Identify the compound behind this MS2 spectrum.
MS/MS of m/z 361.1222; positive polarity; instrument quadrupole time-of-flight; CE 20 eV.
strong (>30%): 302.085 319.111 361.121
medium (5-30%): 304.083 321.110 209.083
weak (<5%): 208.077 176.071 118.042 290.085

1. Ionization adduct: [M+H]+
2. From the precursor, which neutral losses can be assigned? C2H2O (ketene) to 319.111
3. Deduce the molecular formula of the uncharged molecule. C18H20N2O4S
4. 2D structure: CCS(=O)(=O)c1ccc(NC(=O)c2ccc(CNC(C)=O)cc2)cc1
